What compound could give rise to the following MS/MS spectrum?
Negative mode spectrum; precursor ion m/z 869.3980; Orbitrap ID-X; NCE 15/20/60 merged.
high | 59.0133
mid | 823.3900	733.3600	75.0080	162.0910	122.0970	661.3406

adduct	[M+HCOO]-
formula	C46H56N4O10
name	vincristine
smiles	CCC1(O)CC2CN(CCc3c([nH]c4ccccc34)C(C(=O)OC)(c3cc4c(cc3OC)N(C=O)C3C(O)(C(=O)OC)C(OC(C)=O)C5(CC)C=CCN6CCC43C65)C2)C1
reported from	Catharanthus roseus, Taxus cuspidata
